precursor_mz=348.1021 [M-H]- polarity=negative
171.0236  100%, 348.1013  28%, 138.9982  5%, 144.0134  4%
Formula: C16H19N3O4S
Fragments: 171.0236 C6H7N2O2S-; 144.0134 C5H6NO2S-; 138.9982 C5H3N2OS-
Smiles: COC(=O)Cc1csc(NC(=O)NCCc2ccc(OC)cc2)n1
Instrument: Bruker timsTOF Pro 2
Collision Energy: 20 eV
Ccs: 200.3
